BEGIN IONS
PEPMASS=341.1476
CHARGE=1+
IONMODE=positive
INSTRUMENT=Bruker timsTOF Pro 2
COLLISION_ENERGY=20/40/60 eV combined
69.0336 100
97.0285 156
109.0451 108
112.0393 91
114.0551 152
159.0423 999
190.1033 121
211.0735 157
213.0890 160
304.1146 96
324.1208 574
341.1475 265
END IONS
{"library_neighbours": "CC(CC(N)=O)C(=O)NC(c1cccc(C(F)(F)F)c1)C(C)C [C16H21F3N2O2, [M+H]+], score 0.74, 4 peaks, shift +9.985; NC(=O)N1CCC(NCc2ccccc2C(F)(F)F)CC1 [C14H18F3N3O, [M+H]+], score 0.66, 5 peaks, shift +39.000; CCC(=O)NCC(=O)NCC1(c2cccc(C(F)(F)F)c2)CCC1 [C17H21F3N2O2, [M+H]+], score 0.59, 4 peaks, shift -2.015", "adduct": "[M+H]+", "candidate_formulas": "C17H19F3N2O2 (+1.4 ppm), C11H24N4O6S (-3.9 ppm), C20H18F2N2O (+4.7 ppm), C14H28O5S2 (+7.4 ppm), C13H15F3N8 (+9.3 ppm); 63 CHNOPSFCl formulas within 10 ppm", "formula": "C17H19F3N2O2", "fragments": "324.1208 C17H17F3NO2+, 213.0890 C12H12F3+, 159.0423 C8H6F3+", "groups": "amide, benzene ring, trifluoromethyl", "name": "N1-({1-[3-(trifluoromethyl)phenyl]cyclobutyl}methyl)cyclopropane-1,1-dicarboxamide", "smiles": "NC(=O)C1(C(=O)NCC2(c3cccc(C(F)(F)F)c3)CCC2)CC1"}
